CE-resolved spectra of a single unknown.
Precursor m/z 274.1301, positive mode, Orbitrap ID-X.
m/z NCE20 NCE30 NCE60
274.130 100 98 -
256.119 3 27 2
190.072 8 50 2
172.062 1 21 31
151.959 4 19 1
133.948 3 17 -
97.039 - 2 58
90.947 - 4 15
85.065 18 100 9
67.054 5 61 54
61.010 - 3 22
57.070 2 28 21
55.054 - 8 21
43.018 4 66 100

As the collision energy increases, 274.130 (C13H16N5O2+) gives way to 43.018 (C2H3O+) as the dominant ion.
In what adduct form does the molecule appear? [M+H]+
What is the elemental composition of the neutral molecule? C13H15N5O2
Annotation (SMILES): O=C(Nc1cnn(CC2CCCO2)c1)c1cnccn1
